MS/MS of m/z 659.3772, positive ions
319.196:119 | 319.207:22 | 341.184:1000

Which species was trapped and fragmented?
[2M+Na]+
Neutral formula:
C18H26N2O3
Report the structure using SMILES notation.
CCCOc1cccc(CCNC(=O)C2CC(C)CC(=O)N2)c1
MS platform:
Bruker timsTOF Pro 2
Energy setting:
stepped 20/40/60 eV
CCS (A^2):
293.4
